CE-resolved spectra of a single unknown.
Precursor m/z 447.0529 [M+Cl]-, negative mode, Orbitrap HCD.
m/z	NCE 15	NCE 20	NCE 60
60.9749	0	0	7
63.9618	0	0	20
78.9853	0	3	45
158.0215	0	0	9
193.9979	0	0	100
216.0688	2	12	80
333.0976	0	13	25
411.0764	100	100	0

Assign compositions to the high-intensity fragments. 411.0764 C16H19ClF3N2O3S-; 333.0976 C15H17ClF3N2O-; 78.9853 CH3O2S-; 63.9618 O2S-. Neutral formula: C16H20ClF3N2O3S. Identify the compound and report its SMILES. CS(=O)(=O)N(CC(=O)Nc1cc(C(F)(F)F)ccc1Cl)C1CCCCC1.
